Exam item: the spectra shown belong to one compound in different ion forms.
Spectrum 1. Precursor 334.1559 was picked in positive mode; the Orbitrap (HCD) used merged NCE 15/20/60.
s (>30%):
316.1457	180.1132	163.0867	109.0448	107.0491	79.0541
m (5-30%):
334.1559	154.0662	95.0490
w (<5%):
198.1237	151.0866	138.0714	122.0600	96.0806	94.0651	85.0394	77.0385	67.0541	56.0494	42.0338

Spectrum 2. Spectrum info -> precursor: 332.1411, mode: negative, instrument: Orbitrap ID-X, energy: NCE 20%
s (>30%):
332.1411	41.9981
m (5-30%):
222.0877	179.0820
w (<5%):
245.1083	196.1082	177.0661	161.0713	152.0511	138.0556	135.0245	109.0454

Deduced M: 333.1486 from 334.1559 as [M+H]+; 333.1484 from 332.1411 as [M-H]-.
Composition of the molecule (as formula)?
C17H20FN3O3
Which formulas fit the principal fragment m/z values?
from the [M-H]- precursor, 222.0877 C10H12N3O3-, 179.0820 C9H11N2O2-, 109.0454 C7H6F-, 41.9981 CNO-
Can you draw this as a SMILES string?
Cc1noc(C2CC(O)C(CNC(=O)Cc3ccc(F)cc3)C2)n1
